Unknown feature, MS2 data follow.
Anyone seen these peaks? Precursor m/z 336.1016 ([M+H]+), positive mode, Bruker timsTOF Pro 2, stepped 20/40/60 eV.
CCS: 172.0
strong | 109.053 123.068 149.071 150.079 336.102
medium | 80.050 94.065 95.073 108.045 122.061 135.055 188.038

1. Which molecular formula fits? C15H17N3O4S
2. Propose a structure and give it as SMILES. CCOc1ccncc1S(=O)(=O)N1CCOc2ncc(C)cc21
3. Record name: 4-ethoxy-3-({7-methyl-1H,2H,3H-pyrido[2,3-b][1,4]oxazin-1-yl}sulfonyl)pyridine
